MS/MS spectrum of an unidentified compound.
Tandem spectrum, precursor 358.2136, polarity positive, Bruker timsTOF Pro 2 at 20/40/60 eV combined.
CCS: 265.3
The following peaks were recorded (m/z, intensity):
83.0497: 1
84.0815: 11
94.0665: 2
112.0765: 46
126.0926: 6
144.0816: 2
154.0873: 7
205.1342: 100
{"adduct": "[M+H]+", "formula": "C20H27N3O3", "smiles": "CC(NC(=O)C1CCC1)C(=O)N1CCC(C(=O)Nc2ccccc2)CC1"}
